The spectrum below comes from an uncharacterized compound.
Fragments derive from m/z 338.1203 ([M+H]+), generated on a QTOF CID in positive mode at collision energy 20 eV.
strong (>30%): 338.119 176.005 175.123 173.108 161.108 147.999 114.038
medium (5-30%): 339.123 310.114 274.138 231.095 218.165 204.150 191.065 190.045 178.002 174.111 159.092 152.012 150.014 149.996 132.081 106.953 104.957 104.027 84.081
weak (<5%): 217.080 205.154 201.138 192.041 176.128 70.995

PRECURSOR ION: C15H21ClN5S+
FORMULA: C15H20ClN5S
RDBE: 8
SMILES: CN(Cc1nnsc1Cl)CC1CCN(C)C1c1cccnc1
